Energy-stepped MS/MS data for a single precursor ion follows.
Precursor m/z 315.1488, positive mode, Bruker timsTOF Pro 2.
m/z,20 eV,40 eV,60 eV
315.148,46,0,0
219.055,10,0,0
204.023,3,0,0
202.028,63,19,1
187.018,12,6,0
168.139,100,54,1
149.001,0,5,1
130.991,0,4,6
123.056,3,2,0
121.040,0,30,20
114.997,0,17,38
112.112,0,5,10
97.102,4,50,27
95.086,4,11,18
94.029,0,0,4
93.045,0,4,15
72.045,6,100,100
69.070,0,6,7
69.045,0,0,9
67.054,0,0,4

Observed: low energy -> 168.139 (C10H18NO+) base peak; high energy -> 72.045 (C3H6NO+) base peak.
Adduct	[M+H]+
Formula	C13H22N4O3S
Name	N-(3-methylcyclohexyl)-3-(4-sulfamoyl-1H-pyrazol-1-yl)propanamide
Smiles	CC1CCCC(NC(=O)CCn2cc(S(N)(=O)=O)cn2)C1
